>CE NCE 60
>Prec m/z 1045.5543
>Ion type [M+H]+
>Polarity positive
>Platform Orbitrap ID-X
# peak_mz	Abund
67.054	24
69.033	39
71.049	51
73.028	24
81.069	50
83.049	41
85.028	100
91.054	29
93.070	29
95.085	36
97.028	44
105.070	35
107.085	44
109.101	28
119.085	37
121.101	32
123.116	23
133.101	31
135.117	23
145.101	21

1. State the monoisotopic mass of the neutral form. 1044.5505
2. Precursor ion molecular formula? C52H85O21+
3. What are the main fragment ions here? 85.028 C4H5O2+, 81.069 C6H9+, 71.049 C4H7O+
4. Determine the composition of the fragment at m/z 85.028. C4H5O2+
5. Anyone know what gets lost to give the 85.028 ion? C48H80O19
6. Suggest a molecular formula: C52H84O21
7. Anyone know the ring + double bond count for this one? 11
8. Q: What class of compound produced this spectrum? Prenol lipids
9. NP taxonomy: Terpenoids / Triterpenoids
10. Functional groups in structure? alcohol; glycoside; steroid-type tetracycle
11. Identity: Jujuboside B
12. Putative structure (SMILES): CC(C)=CC1CC(C)(O)C2C3CCC4C5(C)CCC(OC6OCC(O)C(OC7OC(CO)C(O)C(O)C7OC7OCC(O)C(O)C7O)C6OC6OC(C)C(O)C(O)C6O)C(C)(C)C5CCC4(C)C34COC2(C4)O1
13. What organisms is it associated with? Ziziphus jujuba, Ziziphus spina-christi and others
